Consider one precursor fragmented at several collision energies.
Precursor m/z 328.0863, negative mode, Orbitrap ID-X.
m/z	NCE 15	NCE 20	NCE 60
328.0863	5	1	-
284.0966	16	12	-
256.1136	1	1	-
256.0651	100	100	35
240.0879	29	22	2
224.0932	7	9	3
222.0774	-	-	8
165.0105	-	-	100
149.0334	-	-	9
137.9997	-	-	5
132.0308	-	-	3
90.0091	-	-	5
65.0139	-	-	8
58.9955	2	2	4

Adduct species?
[M-H]-
MolecularFormula:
C15H15N5O2S
Connectivity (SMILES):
n1cnc(N)c2nc(SC(C)C(=O)O)n(Cc3ccccc3)c12
